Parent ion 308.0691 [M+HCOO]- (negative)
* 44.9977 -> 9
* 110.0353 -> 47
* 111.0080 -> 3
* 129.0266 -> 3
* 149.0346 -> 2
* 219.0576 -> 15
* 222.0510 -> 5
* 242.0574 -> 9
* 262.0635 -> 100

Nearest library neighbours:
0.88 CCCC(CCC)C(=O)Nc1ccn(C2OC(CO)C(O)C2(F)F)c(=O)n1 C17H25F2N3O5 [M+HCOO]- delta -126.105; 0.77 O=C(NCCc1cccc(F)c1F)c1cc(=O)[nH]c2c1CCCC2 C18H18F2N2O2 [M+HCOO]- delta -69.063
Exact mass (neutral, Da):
263.0718
What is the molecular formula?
C9H11F2N3O4
Fragmentation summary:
262.0635 C9H10F2N3O4-, 242.0574 C9H9FN3O4-, 222.0510 C9H8N3O4-, 219.0576 C8H9F2N2O3-, 111.0080 C5H3O3-, 110.0353 C4H4N3O-
Predicted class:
Pyrimidine nucleosides / Pyrimidine 2-deoxyribonucleosides
Name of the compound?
gemcitabine
What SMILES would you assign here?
Nc1ccn(C2OC(CO)C(O)C2(F)F)c(=O)n1
Which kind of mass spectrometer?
Orbitrap ID-X
CE:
NCE 15%
